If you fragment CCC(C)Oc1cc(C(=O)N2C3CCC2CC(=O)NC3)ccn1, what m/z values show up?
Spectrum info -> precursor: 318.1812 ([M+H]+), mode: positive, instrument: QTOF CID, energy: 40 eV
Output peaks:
m/z 79.055; 349 / 82.066; 541 / 94.029; 190 / 111.056; 205 / 122.024; 1000 / 123.092; 178 / 139.051; 451 / 163.051; 166 / 202.098; 350 / 203.085; 278 / 217.098; 137 / 220.109; 922 / 227.083; 175 / 244.109; 421 / 245.093; 374 / 262.119; 125.
CCS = 175.8
